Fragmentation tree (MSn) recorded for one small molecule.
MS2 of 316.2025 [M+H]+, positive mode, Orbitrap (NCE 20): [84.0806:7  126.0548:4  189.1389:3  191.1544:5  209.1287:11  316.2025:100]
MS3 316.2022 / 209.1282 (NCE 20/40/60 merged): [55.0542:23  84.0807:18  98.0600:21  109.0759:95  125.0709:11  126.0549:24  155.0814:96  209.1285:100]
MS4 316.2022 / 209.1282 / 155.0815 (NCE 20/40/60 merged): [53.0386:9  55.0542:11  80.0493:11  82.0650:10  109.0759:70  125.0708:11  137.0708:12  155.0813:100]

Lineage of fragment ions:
C18H26N3O2+, minus C7H9N gives C11H17N2O2+, minus C4H6 gives C7H11N2O2+
- Write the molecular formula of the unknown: C18H25N3O2
- What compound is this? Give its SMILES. CN(c1ccccc1)C1CCN(C(=O)C2CCNC(=O)C2)CC1
